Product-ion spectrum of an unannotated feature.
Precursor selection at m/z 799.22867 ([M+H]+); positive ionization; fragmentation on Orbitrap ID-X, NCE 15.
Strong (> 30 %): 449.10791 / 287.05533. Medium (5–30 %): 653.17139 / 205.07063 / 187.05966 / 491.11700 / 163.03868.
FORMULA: C35H42O21
SMILES: CC(=O)OCC1OC(Oc2c(-c3ccc(O)cc3)oc3cc(OC4OC(CO)C(O)C(O)C4O)cc(O)c3c2=O)C(OC2OC(C)C(O)C(O)C2O)C(O)C1O
